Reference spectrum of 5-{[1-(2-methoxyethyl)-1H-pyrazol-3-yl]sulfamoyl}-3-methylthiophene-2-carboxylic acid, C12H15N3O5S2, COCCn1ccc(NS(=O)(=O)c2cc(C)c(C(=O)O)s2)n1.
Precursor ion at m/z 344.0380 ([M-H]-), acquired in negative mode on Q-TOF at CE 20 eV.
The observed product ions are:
strong (>30%): 300.048 [C11H14N3O3S2-]
medium (5-30%): 268.022 [C10H10N3O2S2-] 242.006 [C8H8N3O2S2-] 175.984 [C5H6NO2S2-]
Ion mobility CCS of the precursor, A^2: 250.9
